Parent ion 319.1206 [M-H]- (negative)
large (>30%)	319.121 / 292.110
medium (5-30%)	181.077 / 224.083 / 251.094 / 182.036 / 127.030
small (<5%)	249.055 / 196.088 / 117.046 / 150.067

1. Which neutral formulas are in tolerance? C11H16N10S (-0.4 ppm), C18H16N4O2 (+1.7 ppm), C12H21ClN4O4 (+8.6 ppm), C16H15F3N4 (+9.4 ppm); 52 CHNOPSFCl formulas within 10 ppm
2. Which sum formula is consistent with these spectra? C18H16N4O2
3. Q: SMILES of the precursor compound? o1cccc1C(=O)Nc1cnn(-c2cccc(C#N)c2)c1CCC
4. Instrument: Bruker timsTOF Pro 2
5. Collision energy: stepped 20/40/60 eV
6. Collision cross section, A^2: 180.8
